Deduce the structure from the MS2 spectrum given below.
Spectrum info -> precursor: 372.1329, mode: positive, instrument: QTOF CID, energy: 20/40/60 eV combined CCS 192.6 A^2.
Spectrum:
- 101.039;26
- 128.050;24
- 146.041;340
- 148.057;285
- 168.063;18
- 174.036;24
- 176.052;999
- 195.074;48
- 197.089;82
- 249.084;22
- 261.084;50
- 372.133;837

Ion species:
[M+H]+
Proposed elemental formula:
C20H16F3N3O
Structural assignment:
O=C(c1cnc2ccc(F)cc2c1)N1CCN(c2cc(F)ccc2F)CC1
Annotated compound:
3-[4-(2,5-difluorophenyl)piperazine-1-carbonyl]-6-fluoroquinoline
